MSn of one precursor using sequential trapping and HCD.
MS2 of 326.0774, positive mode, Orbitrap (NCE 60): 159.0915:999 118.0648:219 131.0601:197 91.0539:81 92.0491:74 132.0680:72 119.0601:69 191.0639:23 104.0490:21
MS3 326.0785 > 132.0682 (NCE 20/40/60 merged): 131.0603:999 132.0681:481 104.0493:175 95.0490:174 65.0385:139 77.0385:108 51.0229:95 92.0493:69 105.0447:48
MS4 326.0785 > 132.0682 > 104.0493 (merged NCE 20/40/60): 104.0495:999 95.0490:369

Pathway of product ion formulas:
C17H16N3S2+ -(C9H8NS2)-> C8H8N2+ -(CH2N)-> C7H6N+
Question: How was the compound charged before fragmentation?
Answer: [M+H]+
Question: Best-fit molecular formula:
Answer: C17H15N3S2
Question: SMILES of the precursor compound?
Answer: CCn1c(CSc2nc3ccccc3s2)nc2ccccc21
